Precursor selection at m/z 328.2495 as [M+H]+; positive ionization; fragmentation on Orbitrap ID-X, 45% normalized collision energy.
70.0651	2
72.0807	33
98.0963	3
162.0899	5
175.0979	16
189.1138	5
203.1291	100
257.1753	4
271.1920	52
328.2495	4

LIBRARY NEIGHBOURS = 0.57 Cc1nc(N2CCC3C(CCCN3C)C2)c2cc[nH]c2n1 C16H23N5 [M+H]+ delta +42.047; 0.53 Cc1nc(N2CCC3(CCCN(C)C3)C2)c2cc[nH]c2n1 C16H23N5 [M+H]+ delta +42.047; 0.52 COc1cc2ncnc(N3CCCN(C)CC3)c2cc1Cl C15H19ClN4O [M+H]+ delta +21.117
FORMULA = C19H29N5
FRAGMENTS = 271.1920 C16H23N4+; 203.1291 C11H15N4+; 189.1138 C10H13N4+; 175.0979 C9H11N4+; 72.0807 C4H10N+
SMILES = Cc1c(C)n(C2CCCC2)c2ncnc(N3CCCN(C)CC3)c12
NAME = 1-{7-cyclopentyl-5,6-dimethyl-7H-pyrrolo[2,3-d]pyrimidin-4-yl}-4-methyl-1,4-diazepane
